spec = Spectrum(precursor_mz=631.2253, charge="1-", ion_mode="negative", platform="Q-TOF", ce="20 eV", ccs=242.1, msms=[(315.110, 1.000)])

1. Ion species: [2M-H]-
2. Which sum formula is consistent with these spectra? C15H16N4O4
